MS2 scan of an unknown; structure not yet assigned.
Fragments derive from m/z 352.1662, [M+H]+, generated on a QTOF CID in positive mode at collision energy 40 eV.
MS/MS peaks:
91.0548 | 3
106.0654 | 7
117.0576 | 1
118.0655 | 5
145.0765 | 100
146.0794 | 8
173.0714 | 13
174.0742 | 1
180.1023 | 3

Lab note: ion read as [M+H]+, so M = 352.1662 - 1.0073 = 351.1589 Da.
Searched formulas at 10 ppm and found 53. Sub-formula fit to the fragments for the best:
C17H22FN3O4 -1.5 ppm, 94%
C20H21N3O3 +1.8 ppm, 94%
C14H22N7O2P +4.7 ppm, 94%
Rather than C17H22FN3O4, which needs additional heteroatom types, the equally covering C20H21N3O3 is selected (+1.8 ppm, RDBE 12).
Identify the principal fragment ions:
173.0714 C10H9N2O+, loss of C10H13NO2
145.0765 C9H9N2+, loss of C11H13NO3
118.0655 C8H8N+, loss of C12H14N2O3
106.0654 C7H8N+, loss of C13H14N2O3
Portions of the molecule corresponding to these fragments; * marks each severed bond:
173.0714 *C(=O)Cc1nn(C)c2ccccc12
145.0765 *Cc1nn(C)c2ccccc12
106.0654 *Cc1ccc(N*)cc1
Identity: 2-methyl-3-{4-[2-(1-methyl-1H-indazol-3-yl)acetamido]phenyl}propanoic acid, C20H21N3O3, structure Cn1nc(CC(=O)Nc2ccc(CC(C)C(=O)O)cc2)c2ccccc21.
